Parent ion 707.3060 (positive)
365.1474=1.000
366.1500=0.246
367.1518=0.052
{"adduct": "[2M+Na]+", "formula": "C19H22N2O4", "precursor_ion": "C38H44N4NaO8+", "fragments": "365.1474 C19H22N2NaO4+", "instrument": "Bruker timsTOF Pro 2", "collision_energy": "20 eV", "ccs": "264.0"}
